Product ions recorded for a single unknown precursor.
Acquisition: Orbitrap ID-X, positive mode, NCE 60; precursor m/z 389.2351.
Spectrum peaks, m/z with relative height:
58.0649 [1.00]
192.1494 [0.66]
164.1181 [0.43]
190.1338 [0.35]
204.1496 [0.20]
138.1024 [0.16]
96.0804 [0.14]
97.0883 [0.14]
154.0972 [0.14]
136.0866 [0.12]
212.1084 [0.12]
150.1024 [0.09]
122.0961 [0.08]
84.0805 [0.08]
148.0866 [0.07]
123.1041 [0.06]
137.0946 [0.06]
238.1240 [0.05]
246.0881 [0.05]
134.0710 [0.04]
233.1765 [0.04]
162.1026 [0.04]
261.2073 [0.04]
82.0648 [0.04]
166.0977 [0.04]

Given [M+H]+, one obtains M = 389.2351 - 1.0073 = 388.2278 Da.
Accurate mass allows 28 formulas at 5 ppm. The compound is C21H29FN4O2 (+1.0 ppm, 9 rings plus double bonds).
Explained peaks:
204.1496 C12H18N3+, loss of C9H12FNO2
192.1494 C11H18N3+, loss of C10H12FNO2
190.1338 C11H16N3+, loss of C10H14FNO2
164.1181 C9H14N3+, loss of C12H16FNO2
58.0649 C3H8N+, loss of C18H22FN3O2
So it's OC(COc1ccccc1F)CN1CCCC(c2nnc3n2CCCCC3)C1, which fits C21H29FN4O2.
